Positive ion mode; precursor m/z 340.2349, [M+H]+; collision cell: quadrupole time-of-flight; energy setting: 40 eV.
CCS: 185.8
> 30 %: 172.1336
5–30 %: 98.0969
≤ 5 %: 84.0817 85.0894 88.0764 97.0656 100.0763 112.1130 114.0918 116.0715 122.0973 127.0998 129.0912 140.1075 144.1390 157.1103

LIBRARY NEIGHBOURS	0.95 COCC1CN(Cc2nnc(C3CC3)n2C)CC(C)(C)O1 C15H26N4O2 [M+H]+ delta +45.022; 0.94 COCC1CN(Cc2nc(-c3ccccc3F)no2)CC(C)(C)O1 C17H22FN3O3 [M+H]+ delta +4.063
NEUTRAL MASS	339.2270
FORMULA	C16H29N5O3
FRAGMENTS	172.1336 C9H18NO2+; 140.1075 C8H14NO+; 98.0969 C6H12N+
SMILES	COCC1CN(Cc2nnnn2CC2CCOCC2)CC(C)(C)O1
